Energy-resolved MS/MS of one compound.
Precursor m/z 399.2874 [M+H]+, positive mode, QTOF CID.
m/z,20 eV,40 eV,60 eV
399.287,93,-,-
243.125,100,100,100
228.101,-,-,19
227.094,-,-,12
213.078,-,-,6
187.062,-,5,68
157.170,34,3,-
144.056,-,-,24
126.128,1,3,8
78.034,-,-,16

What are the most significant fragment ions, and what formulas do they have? 243.125 C13H15N4O+; 228.101 C12H12N4O+; 227.094 C12H11N4O+; 187.062 C9H7N4O+; 157.170 C9H21N2+; 144.056 C8H6N3+; 78.034 C5H4N+. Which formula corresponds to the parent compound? C22H34N6O. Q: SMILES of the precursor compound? CN(CCC1CCCCN1C)C(=O)Nc1cc(C(C)(C)C)nn1-c1ccccn1.
